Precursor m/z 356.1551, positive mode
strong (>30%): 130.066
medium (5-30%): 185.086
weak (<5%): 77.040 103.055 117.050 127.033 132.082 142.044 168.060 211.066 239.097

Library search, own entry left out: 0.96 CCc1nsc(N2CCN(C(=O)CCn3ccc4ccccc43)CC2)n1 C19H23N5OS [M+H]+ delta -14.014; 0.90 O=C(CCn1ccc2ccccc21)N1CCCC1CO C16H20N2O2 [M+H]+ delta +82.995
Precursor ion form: [M+H]+
MolecularFormula: C18H21N5OS
Give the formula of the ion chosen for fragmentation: C18H22N5OS+
Assign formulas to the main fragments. 239.097 C10H15N4OS+, 185.086 C7H13N4S+, 142.044 C5H8N3S+, 130.066 C9H8N+
Library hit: 3-(1H-indol-1-yl)-1-[4-(3-methyl-1,2,4-thiadiazol-5-yl)piperazin-1-yl]propan-1-one
Molecular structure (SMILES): C1CN(c2nc(C)ns2)CCN1C(=O)CCn1ccc2ccccc21
Which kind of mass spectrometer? Bruker timsTOF Pro 2
Collision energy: 40 eV
